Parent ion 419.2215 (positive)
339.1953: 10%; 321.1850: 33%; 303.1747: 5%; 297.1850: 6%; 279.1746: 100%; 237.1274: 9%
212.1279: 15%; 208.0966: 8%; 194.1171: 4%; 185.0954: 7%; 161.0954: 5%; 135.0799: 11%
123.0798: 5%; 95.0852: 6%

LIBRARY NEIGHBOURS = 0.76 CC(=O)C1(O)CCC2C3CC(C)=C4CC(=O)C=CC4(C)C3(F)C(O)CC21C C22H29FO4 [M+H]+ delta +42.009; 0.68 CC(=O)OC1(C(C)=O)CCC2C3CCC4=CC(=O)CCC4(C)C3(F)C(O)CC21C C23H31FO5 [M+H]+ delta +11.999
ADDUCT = [M+H]+
FORMULA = C24H31FO5
FRAGMENTS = 339.1953 C22H27O3+, 321.1850 C22H25O2+, 237.1274 C17H17O+, 185.0954 C13H13O+, 135.0799 C9H11O+
INSTRUMENT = Orbitrap ID-X
COLLISION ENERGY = NCE 15%
